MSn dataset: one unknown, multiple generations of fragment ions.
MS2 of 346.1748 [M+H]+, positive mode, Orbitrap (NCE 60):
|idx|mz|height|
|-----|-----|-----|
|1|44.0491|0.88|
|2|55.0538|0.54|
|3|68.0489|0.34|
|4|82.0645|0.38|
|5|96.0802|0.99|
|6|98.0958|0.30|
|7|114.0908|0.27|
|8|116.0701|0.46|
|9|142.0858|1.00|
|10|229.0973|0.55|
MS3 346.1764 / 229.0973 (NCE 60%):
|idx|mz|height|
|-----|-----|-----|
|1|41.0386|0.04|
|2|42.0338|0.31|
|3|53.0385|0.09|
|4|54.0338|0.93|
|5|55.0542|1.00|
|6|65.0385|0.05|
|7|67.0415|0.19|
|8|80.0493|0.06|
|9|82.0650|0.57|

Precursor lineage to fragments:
C18H24N3O4+, minus C5H11NO2 gives C13H13N2O2+
- From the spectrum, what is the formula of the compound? C18H23N3O4
- Name: ethyl 2-(4-(2,4-dioxo-3-phenylimidazolidin-1-yl)piperidin-1-yl)acetate
- 2D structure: CCOC(=O)CN1CCC(N2CC(=O)N(c3ccccc3)C2=O)CC1
